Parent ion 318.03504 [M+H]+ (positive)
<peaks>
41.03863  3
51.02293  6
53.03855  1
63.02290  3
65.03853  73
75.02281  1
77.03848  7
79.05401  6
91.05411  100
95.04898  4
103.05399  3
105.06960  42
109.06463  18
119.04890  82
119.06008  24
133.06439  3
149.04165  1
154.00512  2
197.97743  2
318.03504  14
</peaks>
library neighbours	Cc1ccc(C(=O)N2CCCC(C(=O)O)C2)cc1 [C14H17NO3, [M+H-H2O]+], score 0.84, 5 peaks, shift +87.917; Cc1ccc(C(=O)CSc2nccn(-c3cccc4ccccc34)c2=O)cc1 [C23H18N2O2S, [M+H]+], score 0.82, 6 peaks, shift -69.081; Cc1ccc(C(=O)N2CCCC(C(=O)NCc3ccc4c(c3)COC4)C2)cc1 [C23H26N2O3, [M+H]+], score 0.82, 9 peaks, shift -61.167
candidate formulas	C16H12ClNO2S (+0.1 ppm), C9H11F3NO6P (+0.5 ppm), C10H12F4NO2PS (+4.8 ppm), C9H9ClFN7OS (+5.0 ppm); 38 CHNOPSFCl formulas within 5 ppm
formula	C16H12ClNO2S
rdbe	11
smiles	Cc1ccc(C(=O)CSc2nc3cc(Cl)ccc3o2)cc1
name	2-[(5-chloro-1,3-benzoxazol-2-yl)sulfanyl]-1-(4-methylphenyl)ethanone
instrument	Orbitrap ID-X, MSn scans merged into one pseudo-MS2
collision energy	stepped or merged NCE 20/30/40/60
